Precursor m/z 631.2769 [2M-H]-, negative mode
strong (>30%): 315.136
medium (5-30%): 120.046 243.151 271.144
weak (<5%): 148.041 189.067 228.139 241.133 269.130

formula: C17H20N2O4
fragments: 315.136 C17H19N2O4-, 271.144 C16H19N2O2-, 243.151 C15H19N2O-, 120.046 C7H6NO-
rdbe: 9
smiles: NC(=O)c1ccc(C(=O)N2C(C(=O)O)CC3CCCCC32)cc1
instrument: Bruker timsTOF Pro 2
collision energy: stepped 20/40/60 eV
ccs: 244.8
